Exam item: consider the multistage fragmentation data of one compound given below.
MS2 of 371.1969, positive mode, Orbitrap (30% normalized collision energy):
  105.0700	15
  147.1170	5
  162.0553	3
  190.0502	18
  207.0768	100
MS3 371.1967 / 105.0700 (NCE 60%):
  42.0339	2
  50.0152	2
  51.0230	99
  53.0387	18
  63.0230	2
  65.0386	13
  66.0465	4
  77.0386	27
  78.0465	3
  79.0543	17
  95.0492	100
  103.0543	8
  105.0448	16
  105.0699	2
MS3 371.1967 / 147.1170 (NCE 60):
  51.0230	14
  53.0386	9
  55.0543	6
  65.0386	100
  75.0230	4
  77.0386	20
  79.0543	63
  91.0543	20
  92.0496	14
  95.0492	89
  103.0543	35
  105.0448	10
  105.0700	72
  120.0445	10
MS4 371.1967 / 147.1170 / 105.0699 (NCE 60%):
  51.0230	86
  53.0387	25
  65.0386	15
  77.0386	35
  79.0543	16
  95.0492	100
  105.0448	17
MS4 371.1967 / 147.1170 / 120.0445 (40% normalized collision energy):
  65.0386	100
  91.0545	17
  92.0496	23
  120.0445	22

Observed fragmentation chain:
C21H27N2O4+, minus C13H18N2O4 gives C8H9+
C21H27N2O4+, minus C10H12N2O4 gives C11H15+, minus C3H6 gives C8H9+
1. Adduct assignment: [M+H]+
2. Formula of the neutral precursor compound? C21H26N2O4
3. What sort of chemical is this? Benzoxazines / Benzoxazinones
4. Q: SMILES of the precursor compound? Cc1ccccc1CC(C)(C)NCC(O)c1ccc(O)c2c1OCC(=O)N2
